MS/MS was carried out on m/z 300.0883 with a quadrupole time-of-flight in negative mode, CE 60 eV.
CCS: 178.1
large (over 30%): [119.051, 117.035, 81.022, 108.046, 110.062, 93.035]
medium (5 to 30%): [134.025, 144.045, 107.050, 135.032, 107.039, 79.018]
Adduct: [M-H]-
Candidate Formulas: C7H17F2N7S2 (+0.3 ppm), C11H18F3NO3S (-1.2 ppm), C16H15NO5 (+1.8 ppm), C9H18ClF2N5S (+5.4 ppm), C9H12FN7O4 (+7.0 ppm); 39 CHNOPSFCl formulas within 10 ppm
Formula: C16H15NO5
Precursor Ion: C16H14NO5-
Rdbe: 10
Groups: carboxylic acid, amide, benzene ring, furan
Smiles: Cc1oc(CNC(=O)C2Cc3ccccc3O2)cc1C(=O)O
